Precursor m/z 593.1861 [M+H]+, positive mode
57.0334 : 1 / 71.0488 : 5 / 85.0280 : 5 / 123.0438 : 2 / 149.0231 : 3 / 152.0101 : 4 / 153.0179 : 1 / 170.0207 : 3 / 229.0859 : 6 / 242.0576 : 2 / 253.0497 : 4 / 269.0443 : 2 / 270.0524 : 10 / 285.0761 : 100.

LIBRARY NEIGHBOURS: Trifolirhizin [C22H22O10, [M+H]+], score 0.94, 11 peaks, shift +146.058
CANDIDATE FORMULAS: C28H32O14 (-0.6 ppm), C29H33FO10S (+1.6 ppm), C26H38Cl2F4O4S (-2.7 ppm); 420 CHNOPSFCl formulas within 5 ppm
FORMULA: C28H32O14
FRAGMENTS: 285.0761 C16H13O5+; 270.0524 C15H10O5+; 253.0497 C15H9O4+; 85.0280 C4H5O2+; 71.0488 C4H7O+
SMILES: COc1ccc(-c2coc3cc(OC4OC(COC5OC(C)C(O)C(O)C5O)C(O)C(O)C4O)cc(O)c3c2=O)cc1
INSTRUMENT: Orbitrap ID-X
COLLISION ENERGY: NCE 60%
